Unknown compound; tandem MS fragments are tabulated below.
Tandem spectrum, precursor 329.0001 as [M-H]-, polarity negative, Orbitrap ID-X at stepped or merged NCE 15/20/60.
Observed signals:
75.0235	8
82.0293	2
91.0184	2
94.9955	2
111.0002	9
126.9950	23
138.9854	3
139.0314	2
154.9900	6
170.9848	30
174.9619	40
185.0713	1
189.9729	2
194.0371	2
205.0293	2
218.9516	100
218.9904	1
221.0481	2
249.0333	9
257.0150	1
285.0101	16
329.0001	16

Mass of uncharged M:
330.0077
Proposed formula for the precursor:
C12H10ClN2O5S-
Annotate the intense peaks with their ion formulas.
218.9516 C7H4ClO4S-; 174.9619 C6H4ClO2S-; 126.9950 C6H4ClO-
Identify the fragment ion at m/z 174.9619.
C6H4ClO2S-
The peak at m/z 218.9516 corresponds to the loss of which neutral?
C5H6N2O
Which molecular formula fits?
C12H11ClN2O5S
Double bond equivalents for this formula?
8
What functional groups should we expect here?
carboxylic acid, aniline nitrogen, sulfonamide, benzene ring, aryl chloride
SMILES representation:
CCc1oncc1NS(=O)(=O)c1ccc(C(=O)O)c(Cl)c1
